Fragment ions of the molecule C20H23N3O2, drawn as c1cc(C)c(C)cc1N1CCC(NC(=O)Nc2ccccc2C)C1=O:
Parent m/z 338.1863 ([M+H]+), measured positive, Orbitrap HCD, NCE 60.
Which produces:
108.080 [2] (C7H10N+)
132.080 [3] (C9H10N+)
134.096 [100] (C9H12N+)
146.060 [6] (C9H8NO+)
160.112 [4] (C11H14N+)
187.123 [2] (C12H15N2+)
188.107 [12] (C12H14NO+)
